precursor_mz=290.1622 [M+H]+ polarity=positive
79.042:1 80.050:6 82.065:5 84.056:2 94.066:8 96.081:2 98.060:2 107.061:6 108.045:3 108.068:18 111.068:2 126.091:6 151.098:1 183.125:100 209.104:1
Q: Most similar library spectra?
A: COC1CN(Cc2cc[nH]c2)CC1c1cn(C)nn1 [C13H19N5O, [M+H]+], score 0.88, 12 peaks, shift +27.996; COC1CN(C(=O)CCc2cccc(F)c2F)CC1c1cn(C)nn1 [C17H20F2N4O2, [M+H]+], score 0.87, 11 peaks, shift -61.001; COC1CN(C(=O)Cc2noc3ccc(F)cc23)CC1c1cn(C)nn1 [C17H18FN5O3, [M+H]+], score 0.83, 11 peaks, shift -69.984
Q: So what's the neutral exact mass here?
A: 289.1539
Q: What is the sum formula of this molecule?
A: C14H19N5O2
Q: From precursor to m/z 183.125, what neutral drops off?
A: C6H5NO
Q: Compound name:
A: 4-[(3S,4S)-4-methoxy-1-(3-methyl-1H-pyrrole-2-carbonyl)pyrrolidin-3-yl]-1-methyl-1H-1,2,3-triazole
Q: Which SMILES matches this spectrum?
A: COC1CN(C(=O)c2[nH]ccc2C)CC1c1cn(C)nn1
Q: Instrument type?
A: Bruker timsTOF Pro 2
Q: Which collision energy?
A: 20/40/60 eV combined
Q: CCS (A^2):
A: 243.7
